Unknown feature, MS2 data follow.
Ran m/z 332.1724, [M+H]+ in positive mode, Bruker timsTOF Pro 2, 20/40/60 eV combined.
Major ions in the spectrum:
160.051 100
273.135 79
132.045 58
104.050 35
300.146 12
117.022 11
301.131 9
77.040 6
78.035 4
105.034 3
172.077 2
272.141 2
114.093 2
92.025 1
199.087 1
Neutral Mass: 331.1644
Precursor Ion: C16H22N5O3+
Fragments: 301.131 C15H17N4O3+, 300.146 C15H18N5O2+, 273.135 C14H17N4O2+, 160.051 C8H6N3O+, 77.040 C6H5+
Neutral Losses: CH5N (methylamine) to 301.131; CH4O (methanol) to 300.146
Diagnostic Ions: 105.034 = benzoyl, 77.040 = phenyl
Formula: C16H21N5O3
Rdbe: 9
Groups: amide; methoxy; benzene ring; pyrrolidine
Smiles: CNC(=O)C1(COC)CCCN1C(=O)c1ccc2c(c1)nnn2C
Name: 2-(methoxymethyl)-N-methyl-1-(1-methyl-1H-1,2,3-benzotriazole-5-carbonyl)pyrrolidine-2-carboxamide
